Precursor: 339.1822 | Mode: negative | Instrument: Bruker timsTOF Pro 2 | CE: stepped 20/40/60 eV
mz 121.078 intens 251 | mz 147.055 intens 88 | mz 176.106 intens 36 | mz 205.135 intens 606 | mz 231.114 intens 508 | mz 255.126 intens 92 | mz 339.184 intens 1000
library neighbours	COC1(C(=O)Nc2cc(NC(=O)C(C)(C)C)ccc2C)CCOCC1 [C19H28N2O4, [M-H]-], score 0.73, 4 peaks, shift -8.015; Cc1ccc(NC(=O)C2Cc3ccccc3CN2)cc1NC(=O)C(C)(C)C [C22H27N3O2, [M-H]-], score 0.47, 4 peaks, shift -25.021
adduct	[M-H]-
neutral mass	340.1899
formula	C19H24N4O2
fragments	231.114 C13H15N2O2-, 205.135 C12H17N2O-, 121.078 C7H9N2-
rdbe	10
smiles	CC(C)CC(=O)Nc1cccc(CNC(=O)NCc2cccnc2)c1
